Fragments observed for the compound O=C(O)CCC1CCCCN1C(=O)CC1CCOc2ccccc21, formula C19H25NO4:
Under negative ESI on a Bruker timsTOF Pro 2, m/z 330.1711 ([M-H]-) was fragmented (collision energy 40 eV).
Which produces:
mz_values <- c(110.096, 138.092, 147.081, 156.103)
intensity_values <- c(0.11, 0.08, 0.08, 1.00)
label <- c("C7H12N-", "C8H12NO-", "C10H11O-", "C8H14NO2-")
